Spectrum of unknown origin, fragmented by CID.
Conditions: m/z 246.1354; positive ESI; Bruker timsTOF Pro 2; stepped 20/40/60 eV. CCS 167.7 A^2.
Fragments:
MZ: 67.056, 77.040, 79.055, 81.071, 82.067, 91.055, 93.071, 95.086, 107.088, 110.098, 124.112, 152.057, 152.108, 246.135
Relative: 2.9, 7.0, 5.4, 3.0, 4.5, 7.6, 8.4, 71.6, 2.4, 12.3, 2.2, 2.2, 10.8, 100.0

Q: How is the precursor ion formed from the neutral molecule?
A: [M+H]+
Q: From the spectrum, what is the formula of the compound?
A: C12H15N5O
Q: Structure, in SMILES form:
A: N#Cc1ncn(CC(=O)NCC2(C3CC3)CC2)n1
